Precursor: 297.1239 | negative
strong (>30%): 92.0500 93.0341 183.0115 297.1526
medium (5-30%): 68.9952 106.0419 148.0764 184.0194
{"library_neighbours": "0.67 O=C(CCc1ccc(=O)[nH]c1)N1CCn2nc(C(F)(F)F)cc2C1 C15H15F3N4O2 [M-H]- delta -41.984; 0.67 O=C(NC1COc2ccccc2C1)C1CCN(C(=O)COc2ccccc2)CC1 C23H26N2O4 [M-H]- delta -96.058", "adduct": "[M-H]-", "neutral_mass": "298.1317", "candidate_formulas": "C14H22ClF3O (+0.2 ppm), C11H19N6O2P (+1.6 ppm), C17H18N2O3 (-1.9 ppm), C9H20ClFN6O2 (-2.9 ppm); 16 CHNOPSFCl formulas within 5 ppm", "formula": "C17H18N2O3", "smiles": "O=C(O)c1cccc2c1OCCN(CCc1cccnc1)C2", "instrument": "Orbitrap ID-X", "collision_energy": "NCE 45%"}
